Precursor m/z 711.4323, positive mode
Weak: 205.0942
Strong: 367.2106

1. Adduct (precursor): [2M+Na]+
2. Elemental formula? C19H28N4O2
3. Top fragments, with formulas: 367.2106 C19H28N4NaO2+
4. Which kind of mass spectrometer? Bruker timsTOF Pro 2
5. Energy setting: 20/40/60 eV combined
6. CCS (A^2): 269.0
